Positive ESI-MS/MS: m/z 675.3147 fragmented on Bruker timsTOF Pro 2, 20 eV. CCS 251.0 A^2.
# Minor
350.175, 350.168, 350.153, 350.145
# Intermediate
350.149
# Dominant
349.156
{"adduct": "[2M+Na]+", "neutral_mass": "326.1630", "formula": "C19H22N2O3"}
